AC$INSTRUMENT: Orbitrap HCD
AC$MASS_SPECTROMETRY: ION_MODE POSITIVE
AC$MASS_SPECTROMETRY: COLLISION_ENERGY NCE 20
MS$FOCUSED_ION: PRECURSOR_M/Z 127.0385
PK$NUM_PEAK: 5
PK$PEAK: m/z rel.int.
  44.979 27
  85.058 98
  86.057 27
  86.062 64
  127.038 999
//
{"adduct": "[M+H]+", "neutral_mass": "126.0317", "formula": "C6H6O3"}
